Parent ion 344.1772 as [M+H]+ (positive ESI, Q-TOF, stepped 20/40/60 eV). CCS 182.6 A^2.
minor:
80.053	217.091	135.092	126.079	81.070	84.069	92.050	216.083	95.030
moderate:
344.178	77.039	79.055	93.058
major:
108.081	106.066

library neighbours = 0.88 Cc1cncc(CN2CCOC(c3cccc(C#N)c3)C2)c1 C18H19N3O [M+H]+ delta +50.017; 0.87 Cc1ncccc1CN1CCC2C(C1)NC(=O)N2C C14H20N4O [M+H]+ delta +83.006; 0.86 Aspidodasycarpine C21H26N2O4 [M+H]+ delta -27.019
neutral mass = 343.1696
candidate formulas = C19H22FN3O2 (+0.9 ppm), C10H25N5O8 (-1.1 ppm), C17H21F4N3 (+8.1 ppm); 41 CHNOPSFCl formulas within 10 ppm
formula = C19H22FN3O2
fragments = 108.081 C7H10N+; 106.066 C7H8N+; 79.055 C6H7+; 77.039 C6H5+
rdbe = 10
smiles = Cc1cncc(CN2CCN(C(=O)COc3ccc(F)cc3)CC2)c1
name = 2-(4-fluorophenoxy)-1-{4-[(5-methylpyridin-3-yl)methyl]piperazin-1-yl}ethan-1-one
